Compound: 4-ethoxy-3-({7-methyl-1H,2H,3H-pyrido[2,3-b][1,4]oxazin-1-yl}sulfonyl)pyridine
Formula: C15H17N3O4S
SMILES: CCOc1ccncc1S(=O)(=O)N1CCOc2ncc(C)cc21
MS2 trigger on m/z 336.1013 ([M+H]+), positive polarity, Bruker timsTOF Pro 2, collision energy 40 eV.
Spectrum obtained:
80.050,10 C5H6N+;93.058,3 C6H7N+;94.066,10 C6H8N+;95.037,4 C5H5NO+;95.073,8 C6H9N+;108.045,6 C6H6NO+;109.053,64 C6H7NO+;121.077,2 C7H9N2+;122.061,15 C7H8NO+;123.068,100 C7H9NO+;135.056,6 C7H7N2O+;141.996,6 C5H4NO2S+;149.071,45 C8H9N2O+;150.079,89 C8H10N2O+
CCS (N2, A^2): 172.0
